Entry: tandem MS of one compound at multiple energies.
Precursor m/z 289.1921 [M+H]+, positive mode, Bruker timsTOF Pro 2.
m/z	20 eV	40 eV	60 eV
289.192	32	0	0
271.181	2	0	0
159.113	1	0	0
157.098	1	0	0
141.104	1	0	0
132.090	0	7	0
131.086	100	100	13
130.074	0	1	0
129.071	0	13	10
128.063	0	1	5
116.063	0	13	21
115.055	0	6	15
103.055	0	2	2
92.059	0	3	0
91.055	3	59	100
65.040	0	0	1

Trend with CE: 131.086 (C10H11+) dominant early, 91.055 (C7H7+) dominant late.
Q: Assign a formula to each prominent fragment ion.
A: 131.086 C10H11+; 129.071 C10H9+; 116.063 C9H8+; 115.055 C9H7+; 91.055 C7H7+
Q: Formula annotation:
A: C17H24N2O2
Q: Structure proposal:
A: CC(=Cc1ccccc1)CN1CCCC(O)(CC(N)=O)C1
